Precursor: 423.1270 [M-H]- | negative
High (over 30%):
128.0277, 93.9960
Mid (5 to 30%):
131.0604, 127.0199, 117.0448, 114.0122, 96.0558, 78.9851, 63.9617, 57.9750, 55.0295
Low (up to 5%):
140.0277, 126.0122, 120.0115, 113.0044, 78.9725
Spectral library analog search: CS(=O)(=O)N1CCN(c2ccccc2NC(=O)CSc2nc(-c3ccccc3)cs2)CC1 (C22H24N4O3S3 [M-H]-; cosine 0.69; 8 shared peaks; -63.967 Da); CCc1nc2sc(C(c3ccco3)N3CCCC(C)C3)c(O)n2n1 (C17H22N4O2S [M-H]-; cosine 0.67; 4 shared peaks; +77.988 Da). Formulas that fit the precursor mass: C16H19F2N8O2P (+1.4 ppm), C17H24N6O3S2 (-2.0 ppm), C18H25N4O4PS (+2.0 ppm), C16H23ClF6N2O2 (-2.2 ppm); 116 CHNOPSFCl formulas within 5 ppm. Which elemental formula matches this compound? C17H24N6O3S2. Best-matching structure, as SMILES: Cc1nnc(SCC(=O)Nc2ccccc2N2CCN(S(C)(=O)=O)CC2)n1C. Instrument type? Orbitrap ID-X. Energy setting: 60% (normalized).
